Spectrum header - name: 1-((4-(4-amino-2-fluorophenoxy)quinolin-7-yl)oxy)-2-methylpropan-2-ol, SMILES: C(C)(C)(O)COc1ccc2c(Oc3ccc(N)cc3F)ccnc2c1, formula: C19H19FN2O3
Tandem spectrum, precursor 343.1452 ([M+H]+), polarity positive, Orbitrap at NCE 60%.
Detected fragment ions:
**+++ above 30% of base peak** 145.052 [C9H7NO+] 271.088 [C15H12FN2O2+]
**++ 5-30%** 149.047 177.042 223.087 [C14H11N2O+]
**+ below 5%** 111.048 [C6H6FN+] 117.057 [C8H7N+] 243.093 [C14H12FN2O+] 251.082 [C15H11N2O2+]
